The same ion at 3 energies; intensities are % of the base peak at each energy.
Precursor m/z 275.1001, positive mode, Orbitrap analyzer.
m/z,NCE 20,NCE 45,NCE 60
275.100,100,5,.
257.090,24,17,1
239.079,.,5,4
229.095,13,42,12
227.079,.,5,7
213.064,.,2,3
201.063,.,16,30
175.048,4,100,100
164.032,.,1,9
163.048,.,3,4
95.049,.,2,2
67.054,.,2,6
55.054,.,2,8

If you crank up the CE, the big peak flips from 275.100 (C12H14F3N2O2+) to 175.048 (C7H6F3N2+).
Precursor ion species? [M+H]+. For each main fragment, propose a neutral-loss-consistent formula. 257.090 C12H12F3N2O+, 229.095 C11H12F3N2+, 201.063 C9H8F3N2+, 175.048 C7H6F3N2+. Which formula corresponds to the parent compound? C12H13F3N2O2. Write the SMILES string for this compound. O=C(O)C1CCN(c2ccc(C(F)(F)F)cn2)CC1.
